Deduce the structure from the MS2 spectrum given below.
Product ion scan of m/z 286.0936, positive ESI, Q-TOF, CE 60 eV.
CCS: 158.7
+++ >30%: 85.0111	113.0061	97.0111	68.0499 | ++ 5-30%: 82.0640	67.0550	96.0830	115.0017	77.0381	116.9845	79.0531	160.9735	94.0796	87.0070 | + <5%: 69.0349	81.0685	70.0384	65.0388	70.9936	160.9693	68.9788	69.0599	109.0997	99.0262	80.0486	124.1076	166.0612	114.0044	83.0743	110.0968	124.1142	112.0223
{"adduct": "[M+H-H2O]+", "formula": "C13H21NO3S2", "smiles": "Cc1ccc(S(=O)(=O)NCC2(CO)CCCCC2)s1", "name": "N-{[1-(hydroxymethyl)cyclohexyl]methyl}-5-methylthiophene-2-sulfonamide"}
